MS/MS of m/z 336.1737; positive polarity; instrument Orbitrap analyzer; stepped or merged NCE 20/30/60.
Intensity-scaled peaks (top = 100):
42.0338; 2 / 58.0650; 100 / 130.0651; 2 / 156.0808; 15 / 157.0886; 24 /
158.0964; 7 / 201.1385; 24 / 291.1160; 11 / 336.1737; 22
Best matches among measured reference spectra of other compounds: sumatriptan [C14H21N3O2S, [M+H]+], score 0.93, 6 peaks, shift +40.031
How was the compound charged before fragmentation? [M+H]+
Which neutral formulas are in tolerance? C17H25N3O2S (-1.0 ppm), C12H25F4N3OS (+2.9 ppm), C18H26NO3P (+4.2 ppm); 16 CHNOPSFCl formulas within 5 ppm
Which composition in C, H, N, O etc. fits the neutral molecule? C17H25N3O2S
Which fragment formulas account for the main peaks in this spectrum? 201.1385 C13H17N2+, 157.0886 C11H11N+, 58.0650 C3H8N+
Write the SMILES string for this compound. CN(C)CCc1c[nH]c2ccc(CS(=O)(=O)N3CCCC3)cc12
Structure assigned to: Almotriptan
